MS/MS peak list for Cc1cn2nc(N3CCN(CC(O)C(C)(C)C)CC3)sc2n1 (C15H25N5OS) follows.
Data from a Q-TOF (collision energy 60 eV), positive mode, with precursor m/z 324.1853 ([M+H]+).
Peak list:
<mzs>69.045 70.065 82.066 86.006 97.077 109.064 110.071 113.017 115.032 122.072 124.088 154.033 167.039</mzs>
<intensities>3 8 2 100 5 2 2 55 6 2 30 2 17</intensities>
CCS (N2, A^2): 186.1
